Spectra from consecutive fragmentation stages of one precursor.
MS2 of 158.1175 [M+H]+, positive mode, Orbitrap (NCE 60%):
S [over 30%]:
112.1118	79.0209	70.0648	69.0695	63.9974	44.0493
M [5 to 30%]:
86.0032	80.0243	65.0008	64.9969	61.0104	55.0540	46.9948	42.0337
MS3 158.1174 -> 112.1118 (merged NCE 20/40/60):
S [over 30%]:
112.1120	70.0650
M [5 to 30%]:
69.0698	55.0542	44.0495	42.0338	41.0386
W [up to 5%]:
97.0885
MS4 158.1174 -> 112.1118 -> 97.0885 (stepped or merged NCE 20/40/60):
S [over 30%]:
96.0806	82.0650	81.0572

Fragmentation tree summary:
C8H16NO2+ -(CH2O2)-> C7H14N+ -(CH3)-> C6H11N+
{"formula": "C8H15NO2", "smiles": "CC1CCN(CC(=O)O)CC1"}
